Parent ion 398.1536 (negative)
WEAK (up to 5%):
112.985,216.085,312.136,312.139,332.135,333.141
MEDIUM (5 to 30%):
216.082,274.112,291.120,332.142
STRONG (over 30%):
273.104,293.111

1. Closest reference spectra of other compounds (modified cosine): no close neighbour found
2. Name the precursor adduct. [M+HCOO]-
3. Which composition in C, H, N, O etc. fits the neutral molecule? C17H21F2N3O3
4. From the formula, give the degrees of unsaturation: 8
5. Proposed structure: CNC(=O)C1CCCN1C(=O)CC(NC(C)=O)c1c(F)cccc1F
6. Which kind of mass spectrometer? Bruker timsTOF Pro 2
7. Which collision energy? 20 eV
8. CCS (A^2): 188.9
